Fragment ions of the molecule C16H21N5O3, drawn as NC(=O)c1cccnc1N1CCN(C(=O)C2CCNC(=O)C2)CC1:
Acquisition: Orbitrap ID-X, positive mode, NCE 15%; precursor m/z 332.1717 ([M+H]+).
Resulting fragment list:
126.0548/3.7
172.0869/4.2
190.0975/6.5
207.1241/18.4
315.1454/5.6
332.1718/100.0
